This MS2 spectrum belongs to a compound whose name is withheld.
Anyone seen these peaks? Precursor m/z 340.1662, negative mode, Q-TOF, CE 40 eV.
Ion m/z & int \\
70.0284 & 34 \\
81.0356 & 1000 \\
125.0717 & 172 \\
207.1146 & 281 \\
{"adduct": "[M-H]-", "neutral_mass": "341.1739", "fragments": "207.1146 C11H15N2O2-; 125.0717 C6H9N2O-; 81.0356 C5H5O-; 70.0284 C3H4NO-", "formula": "C19H23N3O3", "groups": "amide; urea; benzene ring; piperidine; furan", "smiles": "Cc1ccc(NC(=O)N2CCC(NC(=O)c3ccc(C)o3)CC2)cc1"}
